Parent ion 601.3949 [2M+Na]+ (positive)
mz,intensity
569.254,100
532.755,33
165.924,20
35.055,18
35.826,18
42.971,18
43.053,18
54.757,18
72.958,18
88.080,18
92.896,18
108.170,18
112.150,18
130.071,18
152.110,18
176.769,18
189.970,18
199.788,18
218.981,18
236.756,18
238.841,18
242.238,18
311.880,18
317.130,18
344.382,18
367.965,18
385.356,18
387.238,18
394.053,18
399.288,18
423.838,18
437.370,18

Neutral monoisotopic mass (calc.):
289.2042
Formula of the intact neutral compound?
C18H27NO2
Give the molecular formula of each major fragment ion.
43.053 C3H7+
Report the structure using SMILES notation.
COC1CCCCC1NC(=O)CCc1ccc(C)cc1C
Instrument:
Bruker timsTOF Pro 2
CE:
20/40/60 eV combined
Collision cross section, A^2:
234.8
